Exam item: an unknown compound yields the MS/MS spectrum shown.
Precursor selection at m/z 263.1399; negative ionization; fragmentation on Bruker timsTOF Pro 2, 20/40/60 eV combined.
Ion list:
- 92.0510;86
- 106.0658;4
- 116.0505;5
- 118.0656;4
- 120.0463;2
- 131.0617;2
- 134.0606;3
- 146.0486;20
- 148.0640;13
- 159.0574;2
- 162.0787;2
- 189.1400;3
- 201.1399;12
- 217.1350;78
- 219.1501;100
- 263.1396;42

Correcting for [M-H]-, the parent compound comes out at 263.1399 + 1.0073 = 264.1472 Da.
At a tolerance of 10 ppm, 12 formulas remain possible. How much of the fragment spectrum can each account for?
C14H20N2O3 -0.8 ppm, 100%
C8H21N6O2P +3.1 ppm, 91%
C7H17FN8O2 +5.0 ppm, 72%
C11H21FN2O4 -5.1 ppm, 59%
C12H25O4P -7.1 ppm, 58%
C14H20N2O3 explains m/z 201.1399 as C13H17N2-, a fragment for which C8H21N6O2P has no subformula.
Formula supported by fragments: C14H20N2O3, -0.8 ppm, RDBE 6.
Working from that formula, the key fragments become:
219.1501 C13H19N2O-, loss of carbon dioxide (CO2)
217.1350 C13H17N2O-, loss of formic acid (or H2O + CO) (CH2O2)
201.1399 C13H17N2-, loss of CH2O3
148.0640 C8H8N2O-, loss of C6H11O2
146.0486 C8H6N2O-, loss of C6H13O2
106.0658 C7H8N-, loss of C7H11NO3
92.0510 C6H6N-, loss of C8H13NO3
For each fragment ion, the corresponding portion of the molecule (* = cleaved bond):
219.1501 *CN(CC(C)(C)C)C(=O)c1ccc(C)nc1
217.1350 *CN(CC(C)(C)C)C(=O)c1ccc(C)nc1
92.0510 *c1ccc(C)nc1
The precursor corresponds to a C14H20N2O3 species with structure OC(=O)CN(CC(C)(C)C)C(=O)c1ccc(C)nc1.
